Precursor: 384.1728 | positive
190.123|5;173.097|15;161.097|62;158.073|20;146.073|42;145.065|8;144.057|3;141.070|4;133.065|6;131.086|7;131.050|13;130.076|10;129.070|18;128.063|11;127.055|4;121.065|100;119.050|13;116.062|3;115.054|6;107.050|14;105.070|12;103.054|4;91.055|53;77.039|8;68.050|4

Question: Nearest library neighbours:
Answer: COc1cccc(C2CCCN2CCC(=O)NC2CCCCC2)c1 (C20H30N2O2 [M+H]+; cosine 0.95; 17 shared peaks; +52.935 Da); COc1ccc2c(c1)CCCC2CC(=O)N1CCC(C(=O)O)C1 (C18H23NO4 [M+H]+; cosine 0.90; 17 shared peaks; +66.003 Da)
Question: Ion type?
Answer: [M+H]+
Question: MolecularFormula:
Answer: C21H22FN3O3
Question: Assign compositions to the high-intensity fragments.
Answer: 173.097 C12H13O+, 131.050 C9H7O+, 129.070 C10H9+, 121.065 C8H9O+, 119.050 C8H7O+, 107.050 C7H7O+, 105.070 C8H9+, 91.055 C7H7+
Question: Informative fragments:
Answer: 91.055 = benzyl/tropylium; 77.039 = phenyl
Question: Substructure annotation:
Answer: methoxy; tertiary amine; benzene ring; pyrrolidine; aryl fluoride
Question: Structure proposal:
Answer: COc1cccc(C2CCCN2Cc2nc(COc3ccc(F)cc3)no2)c1
Question: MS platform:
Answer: Bruker timsTOF Pro 2
Question: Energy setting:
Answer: 60 eV
Question: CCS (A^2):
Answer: 189.0
